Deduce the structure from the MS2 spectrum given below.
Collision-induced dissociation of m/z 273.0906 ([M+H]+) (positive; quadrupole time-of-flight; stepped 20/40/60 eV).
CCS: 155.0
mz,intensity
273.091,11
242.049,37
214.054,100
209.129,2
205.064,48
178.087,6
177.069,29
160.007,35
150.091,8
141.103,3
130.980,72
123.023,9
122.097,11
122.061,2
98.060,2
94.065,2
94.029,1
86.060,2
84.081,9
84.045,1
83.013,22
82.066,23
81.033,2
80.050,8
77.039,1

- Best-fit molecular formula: C11H16N2O4S
- Contained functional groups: amide, sulfonamide, piperidine, furan
- Give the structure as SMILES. c1(S(=O)(=O)N2CCC(C(=O)NC)CC2)ccco1
- Identify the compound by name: 1-(furan-2-sulfonyl)-N-methylpiperidine-4-carboxamide
